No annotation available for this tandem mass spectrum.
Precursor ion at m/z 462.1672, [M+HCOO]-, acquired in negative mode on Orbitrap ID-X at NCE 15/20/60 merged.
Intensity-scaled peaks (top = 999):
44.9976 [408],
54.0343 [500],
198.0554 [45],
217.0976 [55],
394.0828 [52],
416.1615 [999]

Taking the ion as [M+HCOO]-, the neutral mass is 462.1672 - 44.9982 = 417.1690 Da.
Accurate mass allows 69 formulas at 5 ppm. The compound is C24H23N3O4 (+0.3 ppm, 15 rings plus double bonds).
Main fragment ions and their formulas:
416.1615 C24H22N3O4-, loss of formic acid from the adduct (CH2O2)
217.0976 C12H13N2O2-, loss of C13H11NO4
198.0554 C12H8NO2-, loss of C13H16N2O4
Fragmentation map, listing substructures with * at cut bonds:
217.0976 *c1cc(-c2cc(OC)ccc2OC)nn1C
198.0554 *C(=O)NCc1ccc(-c2ccoc2)cc1
The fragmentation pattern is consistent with COc1ccc(OC)c(-c2cc(C(=O)NCc3ccc(-c4ccoc4)cc3)n(C)n2)c1, formula C24H23N3O4.
